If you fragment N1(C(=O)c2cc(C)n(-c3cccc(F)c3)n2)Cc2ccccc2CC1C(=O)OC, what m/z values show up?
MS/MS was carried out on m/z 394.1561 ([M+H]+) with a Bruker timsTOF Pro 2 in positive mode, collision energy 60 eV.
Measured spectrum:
95.030 (4), 107.030 (5), 128.050 (4), 134.041 (12), 136.056 (3), 146.041 (3), 148.056 (12), 155.061 (4), 160.044 (57), 174.059 (5), 175.067 (4), 203.062 (100)
Ion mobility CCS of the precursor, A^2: 195.1
